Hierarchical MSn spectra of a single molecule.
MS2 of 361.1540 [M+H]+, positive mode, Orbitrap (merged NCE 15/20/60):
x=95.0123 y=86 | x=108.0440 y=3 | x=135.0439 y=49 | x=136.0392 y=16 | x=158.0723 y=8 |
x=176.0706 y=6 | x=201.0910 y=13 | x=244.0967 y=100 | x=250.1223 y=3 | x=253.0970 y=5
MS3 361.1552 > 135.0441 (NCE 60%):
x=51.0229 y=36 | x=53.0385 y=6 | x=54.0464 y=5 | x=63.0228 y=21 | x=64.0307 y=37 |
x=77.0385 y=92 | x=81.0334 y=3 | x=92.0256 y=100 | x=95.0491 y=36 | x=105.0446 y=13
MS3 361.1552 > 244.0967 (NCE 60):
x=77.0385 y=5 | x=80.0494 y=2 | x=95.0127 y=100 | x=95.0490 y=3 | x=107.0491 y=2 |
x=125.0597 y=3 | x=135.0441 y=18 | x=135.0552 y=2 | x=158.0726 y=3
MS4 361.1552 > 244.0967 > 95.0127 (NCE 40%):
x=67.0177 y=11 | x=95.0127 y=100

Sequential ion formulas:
C22H21N2O3+ -(C8H7N)-> C14H14NO3+ -(C9H11NO)-> C5H3O2+
MolecularFormula: C22H20N2O3. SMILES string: COc1ccc(C(CNC(=O)c2ccco2)c2c[nH]c3ccccc23)cc1.
